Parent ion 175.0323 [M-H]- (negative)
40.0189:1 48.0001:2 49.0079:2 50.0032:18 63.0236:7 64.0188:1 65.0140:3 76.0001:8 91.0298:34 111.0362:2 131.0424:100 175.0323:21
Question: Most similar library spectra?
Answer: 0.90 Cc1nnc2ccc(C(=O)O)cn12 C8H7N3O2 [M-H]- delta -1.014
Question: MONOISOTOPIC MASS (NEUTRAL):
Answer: 176.0397
Question: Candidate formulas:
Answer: C6H6F2N2O2 (-0.9 ppm), C11H9Cl (+1.7 ppm), C7H10FO2P (-3.8 ppm), C8H10ClFO (-4.8 ppm)
Question: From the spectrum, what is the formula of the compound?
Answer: C6H6F2N2O2
Question: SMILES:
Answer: Cn1cc(C(=O)O)c(C(F)F)n1
Question: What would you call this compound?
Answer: 3-(DIFLUOROMETHYL)-1-METHYL-1H-PYRAZOLE-4-CARBOXYLIC ACID
Question: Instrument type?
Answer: Orbitrap ID-X
Question: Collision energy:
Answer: stepped or merged NCE 15/20/60
